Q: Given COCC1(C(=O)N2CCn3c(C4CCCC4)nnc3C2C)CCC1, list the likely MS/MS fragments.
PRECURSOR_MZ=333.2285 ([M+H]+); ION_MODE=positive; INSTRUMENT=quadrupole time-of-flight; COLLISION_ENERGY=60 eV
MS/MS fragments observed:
strong (>30%): 164.1189 191.1303
medium (5-30%): 67.0545 96.0559 109.0639 122.0602 122.0719 135.0791 205.1454
weak (<5%): 65.0387 69.0339 69.0699 94.0654 95.0494 96.0809 112.0756 202.1349 259.1555
CCS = 180.5
